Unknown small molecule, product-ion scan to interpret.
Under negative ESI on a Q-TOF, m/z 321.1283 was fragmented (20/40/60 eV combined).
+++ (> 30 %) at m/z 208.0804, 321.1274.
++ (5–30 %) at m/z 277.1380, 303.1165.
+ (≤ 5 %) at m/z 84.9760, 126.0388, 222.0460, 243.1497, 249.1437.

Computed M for [M-H]-: 321.1283 + 1.0073 = 322.1356
Exam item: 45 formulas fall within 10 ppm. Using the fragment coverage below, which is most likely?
C16H22N2O3S +1.4 ppm, 100%
C13H23FN2O4S -2.1 ppm, 99%
C10H23N6O2PS +4.6 ppm, 99%
C9H19FN8O2S +6.2 ppm, 99%
Fragment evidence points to C16H22N2O3S; deviation +1.4 ppm, 7 rings plus double bonds.
Peak-by-peak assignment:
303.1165 C16H19N2O2S-, loss of water (H2O)
277.1380 C15H21N2OS-, loss of carbon dioxide (CO2)
208.0804 C11H14NOS-, loss of C5H7NO2
Give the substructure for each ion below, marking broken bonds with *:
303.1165 *C(=O)C1CC2CCCCC2N1C(=O)c1csc(C(C)C)n1
277.1380 *C1CC2CCCCC2N1C(=O)c1csc(C(C)C)n1
Conclusion: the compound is CC(C)c1nc(C(=O)N2C(C(=O)O)CC3CCCCC32)cs1, formula C16H22N2O3S.
